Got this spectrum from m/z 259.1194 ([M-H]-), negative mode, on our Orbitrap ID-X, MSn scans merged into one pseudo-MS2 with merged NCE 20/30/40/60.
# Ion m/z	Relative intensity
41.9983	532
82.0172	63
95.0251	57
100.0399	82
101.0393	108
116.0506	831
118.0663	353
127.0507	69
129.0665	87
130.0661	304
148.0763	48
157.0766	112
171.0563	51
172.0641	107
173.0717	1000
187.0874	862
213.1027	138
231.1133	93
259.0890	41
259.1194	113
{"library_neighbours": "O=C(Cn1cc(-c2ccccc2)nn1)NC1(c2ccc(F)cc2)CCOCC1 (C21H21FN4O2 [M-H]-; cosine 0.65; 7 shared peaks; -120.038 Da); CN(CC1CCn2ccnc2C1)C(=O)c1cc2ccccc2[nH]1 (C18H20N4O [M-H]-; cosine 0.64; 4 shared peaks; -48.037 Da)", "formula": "C13H16N4O2", "fragments": "171.0563 C10H7N2O-, 100.0399 C4H6NO2-, 95.0251 C4H3N2O-, 41.9983 CNO-", "smiles": "c1(-c2ccccc2)cn(CC(=O)NCC(C)O)nn1"}
